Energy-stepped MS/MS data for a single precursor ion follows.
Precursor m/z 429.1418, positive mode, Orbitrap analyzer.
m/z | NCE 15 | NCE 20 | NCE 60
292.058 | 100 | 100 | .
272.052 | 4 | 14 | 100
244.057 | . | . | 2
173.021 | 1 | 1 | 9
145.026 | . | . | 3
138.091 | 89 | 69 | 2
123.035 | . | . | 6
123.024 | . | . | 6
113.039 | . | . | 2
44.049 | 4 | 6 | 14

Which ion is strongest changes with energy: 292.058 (C15H9F3NO2+) at the low end, 272.052 (C15H8F2NO2+) at the high end.
{"adduct": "[M+H]+", "fragments": "292.058 C15H9F3NO2+; 272.052 C15H8F2NO2+; 138.091 C8H12NO+; 44.049 C2H6N+", "formula": "C23H19F3N2O3", "smiles": "O=C(NCCOc1ccccc1)c1ccccc1NC(=O)c1ccccc1C(F)(F)F", "name": "N-(2-phenoxyethyl)-2-{[2-(trifluoromethyl)benzoyl]amino}benzamide"}
